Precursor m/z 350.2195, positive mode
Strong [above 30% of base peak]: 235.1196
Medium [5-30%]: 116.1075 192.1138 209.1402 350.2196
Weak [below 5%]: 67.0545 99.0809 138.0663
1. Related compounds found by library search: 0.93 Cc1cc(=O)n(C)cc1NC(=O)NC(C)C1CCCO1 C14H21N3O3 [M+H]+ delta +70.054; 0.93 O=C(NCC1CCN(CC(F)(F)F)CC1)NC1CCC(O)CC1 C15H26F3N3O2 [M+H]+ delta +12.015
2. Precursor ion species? [M+H]+
3. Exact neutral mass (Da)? 349.2114
4. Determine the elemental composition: C17H27N5O3
5. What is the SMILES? COCC(NC(=O)NC1CCN(c2nccn(C)c2=O)CC1)C1CC1
6. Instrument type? Bruker timsTOF Pro 2
7. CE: 20 eV
8. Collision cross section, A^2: 183.2
